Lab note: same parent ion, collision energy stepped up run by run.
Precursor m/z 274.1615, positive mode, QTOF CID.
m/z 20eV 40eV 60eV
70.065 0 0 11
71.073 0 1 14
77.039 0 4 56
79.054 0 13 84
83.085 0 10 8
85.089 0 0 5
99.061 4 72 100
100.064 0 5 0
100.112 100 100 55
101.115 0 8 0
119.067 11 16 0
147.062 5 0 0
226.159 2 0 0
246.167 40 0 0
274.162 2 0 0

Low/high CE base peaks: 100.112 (C6H14N+) / 99.061 (C6H8F+).
Which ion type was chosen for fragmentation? [M+H-NH3]+
Write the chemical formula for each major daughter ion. 246.167 C13H22F2NO+, 119.067 C6H9F2+, 100.112 C6H14N+, 99.061 C6H8F+, 79.054 C6H7+, 77.039 C6H5+, 71.073 C4H9N+, 70.065 C4H8N+
Elemental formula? C14H24F2N2O2
What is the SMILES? CCC(NC(=O)C1CCC(F)(F)CC1)(C(N)=O)C(C)C
